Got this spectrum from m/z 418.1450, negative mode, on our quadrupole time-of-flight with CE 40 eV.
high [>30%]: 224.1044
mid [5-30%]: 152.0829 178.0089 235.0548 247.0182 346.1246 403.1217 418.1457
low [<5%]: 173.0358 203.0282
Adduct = [M-H]-
Neutral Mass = 419.1515
Formula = C20H25N3O5S
Smiles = CCOC(=O)N1CCC(C(=O)Nc2nc(-c3ccc(OC)cc3OC)cs2)CC1
